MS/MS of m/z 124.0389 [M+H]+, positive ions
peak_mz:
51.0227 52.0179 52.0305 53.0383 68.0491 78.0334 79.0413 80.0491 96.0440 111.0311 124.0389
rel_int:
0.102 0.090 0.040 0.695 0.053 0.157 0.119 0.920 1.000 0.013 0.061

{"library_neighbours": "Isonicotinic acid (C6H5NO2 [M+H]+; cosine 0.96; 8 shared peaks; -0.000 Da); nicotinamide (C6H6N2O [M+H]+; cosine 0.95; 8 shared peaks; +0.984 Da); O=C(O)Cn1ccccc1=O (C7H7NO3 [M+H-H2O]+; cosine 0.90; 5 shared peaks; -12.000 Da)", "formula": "C6H5NO2", "np_class": "Alkaloids; Nicotinic acid alkaloids", "name": "nicotinic acid", "smiles": "O=C(O)c1cccnc1", "reported_from": "Homo sapiens, Angelica sinensis, Pisum sativum, Euphorbia lancifolia, among others", "instrument": "Orbitrap ID-X", "collision_energy": "60% (normalized)"}
